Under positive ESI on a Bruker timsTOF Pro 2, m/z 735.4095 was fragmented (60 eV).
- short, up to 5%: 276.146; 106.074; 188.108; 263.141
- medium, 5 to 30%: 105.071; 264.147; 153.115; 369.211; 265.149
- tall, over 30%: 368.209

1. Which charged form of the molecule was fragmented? [2M+H]+
2. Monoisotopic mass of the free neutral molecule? 367.2008
3. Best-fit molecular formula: C20H25N5O2
4. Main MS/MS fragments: 368.209 C20H26N5O2+, 276.146 C13H18N5O2+, 264.147 C12H18N5O2+, 153.115 C7H13N4+, 105.071 C8H9+
5. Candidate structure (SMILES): Cc1ccc(CN2C(=O)CCC2C(=O)NCc2nnc3n2CCCC3)cc1
